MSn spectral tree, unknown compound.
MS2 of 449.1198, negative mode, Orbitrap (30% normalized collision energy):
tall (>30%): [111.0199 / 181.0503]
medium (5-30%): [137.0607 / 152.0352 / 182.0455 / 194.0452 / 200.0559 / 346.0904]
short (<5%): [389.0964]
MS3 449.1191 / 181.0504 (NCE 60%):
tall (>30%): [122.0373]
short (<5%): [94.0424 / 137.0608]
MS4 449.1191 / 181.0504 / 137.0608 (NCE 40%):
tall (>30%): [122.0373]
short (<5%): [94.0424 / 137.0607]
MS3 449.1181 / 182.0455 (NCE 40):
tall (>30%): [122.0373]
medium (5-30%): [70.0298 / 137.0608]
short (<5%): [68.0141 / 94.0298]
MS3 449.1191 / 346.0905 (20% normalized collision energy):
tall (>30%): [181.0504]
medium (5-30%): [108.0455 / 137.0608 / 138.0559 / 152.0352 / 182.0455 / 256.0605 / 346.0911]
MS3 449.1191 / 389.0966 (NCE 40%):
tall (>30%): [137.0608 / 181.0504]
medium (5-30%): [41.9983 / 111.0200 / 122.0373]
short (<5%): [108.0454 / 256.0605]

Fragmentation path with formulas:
C20H21N2O10-, minus C11H12N2O6 gives C9H9O4-, minus CO2 gives C8H9O2-
C20H21N2O10-, minus C12H13NO6 gives C8H8NO4-
C20H21N2O10-, minus C2H4O2 gives C18H17N2O8-
Adduct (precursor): [M-H]-. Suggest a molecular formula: C20H22N2O10. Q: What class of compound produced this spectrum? Nucleosides, nucleotides, and analogues / Pyrimidine nucleosides. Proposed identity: kipukasin B. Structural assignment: COc1cc(O)cc(C)c1C(=O)OC1C(CO)OC(n2ccc(=O)[nH]c2=O)C1OC(C)=O. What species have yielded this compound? Aspergillus versicolor.
